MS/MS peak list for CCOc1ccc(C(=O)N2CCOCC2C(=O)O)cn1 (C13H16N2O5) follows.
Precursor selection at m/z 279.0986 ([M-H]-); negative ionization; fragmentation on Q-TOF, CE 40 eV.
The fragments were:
strong (>30%): 122.061
medium (5-30%): 94.029 166.049
